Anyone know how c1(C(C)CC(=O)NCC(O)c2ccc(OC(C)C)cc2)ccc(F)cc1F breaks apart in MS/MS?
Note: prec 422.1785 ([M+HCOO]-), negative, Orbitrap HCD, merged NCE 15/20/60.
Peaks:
356.1679 18
192.0827 9
178.0670 26
176.0511 3
44.9978 100
